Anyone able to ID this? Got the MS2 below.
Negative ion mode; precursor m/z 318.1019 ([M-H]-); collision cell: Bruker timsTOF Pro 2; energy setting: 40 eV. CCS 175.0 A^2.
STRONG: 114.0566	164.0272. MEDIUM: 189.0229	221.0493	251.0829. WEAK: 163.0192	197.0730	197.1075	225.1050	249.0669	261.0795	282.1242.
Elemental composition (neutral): C16H18ClN3O2
Tentative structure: CNC(=O)C1CCCN1C(=O)c1[nH]c2ccc(C)cc2c1Cl
Which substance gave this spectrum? (2S)-1-(3-chloro-5-methyl-1H-indole-2-carbonyl)-N-methylpyrrolidine-2-carboxamide
